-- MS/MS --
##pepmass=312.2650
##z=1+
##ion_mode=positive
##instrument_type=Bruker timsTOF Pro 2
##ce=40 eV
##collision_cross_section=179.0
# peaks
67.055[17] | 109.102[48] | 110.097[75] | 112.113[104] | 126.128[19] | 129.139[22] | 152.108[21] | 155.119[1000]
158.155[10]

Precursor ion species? [M+H]+
Elemental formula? C17H33N3O2
Give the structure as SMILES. C(NC(=O)NCC1(CCOC)CCCC1)C1CCCN(C)C1
